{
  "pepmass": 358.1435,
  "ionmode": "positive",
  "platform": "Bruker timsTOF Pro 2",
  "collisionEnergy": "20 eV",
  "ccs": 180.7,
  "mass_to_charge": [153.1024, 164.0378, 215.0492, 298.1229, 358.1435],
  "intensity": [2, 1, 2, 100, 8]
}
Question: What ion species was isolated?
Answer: [M+H]+
Question: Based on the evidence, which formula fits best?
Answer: C15H23N3O5S
Question: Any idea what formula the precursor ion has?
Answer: C15H24N3O5S+
Question: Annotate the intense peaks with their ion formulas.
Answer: 298.1229 C13H20N3O3S+
Question: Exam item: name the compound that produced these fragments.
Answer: 2-(1-{[1-(oxan-4-yl)-1H-pyrazol-4-yl]sulfonyl}piperidin-2-yl)acetic acid
Question: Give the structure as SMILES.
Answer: O=C(O)CC1CCCCN1S(=O)(=O)c1cnn(C2CCOCC2)c1
